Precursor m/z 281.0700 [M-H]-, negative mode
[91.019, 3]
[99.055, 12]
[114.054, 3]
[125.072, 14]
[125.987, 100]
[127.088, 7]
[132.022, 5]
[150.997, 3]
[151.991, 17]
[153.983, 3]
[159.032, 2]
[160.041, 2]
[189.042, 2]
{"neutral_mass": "282.0771", "formula": "C13H15ClN2O3", "smiles": "CNC(=O)C1CCCN1C(=O)c1ccc(O)c(Cl)c1", "instrument": "Bruker timsTOF Pro 2", "collision_energy": "60 eV", "ccs": "178.2"}
